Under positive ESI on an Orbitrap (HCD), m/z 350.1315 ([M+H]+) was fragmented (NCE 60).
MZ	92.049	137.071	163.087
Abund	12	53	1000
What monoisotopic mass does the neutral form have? 349.1238
What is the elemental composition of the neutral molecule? C17H17F2N3O3
Structure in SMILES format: CC(C(=O)Nc1cccc(OC(F)F)c1)n1nc2c(cc1=O)CCC2
